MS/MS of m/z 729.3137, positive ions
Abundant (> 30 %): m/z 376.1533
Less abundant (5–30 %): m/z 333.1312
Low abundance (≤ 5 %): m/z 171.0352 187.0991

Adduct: [2M+Na]+
Neutral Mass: 353.1627
Formula: C21H23NO4
Precursor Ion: C42H46N2NaO8+
Smiles: CC(Oc1ccccc1)C(=O)N1CCC(C(=O)O)(c2ccccc2)CC1
Instrument: Bruker timsTOF Pro 2
Collision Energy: 60 eV
Ccs: 268.3
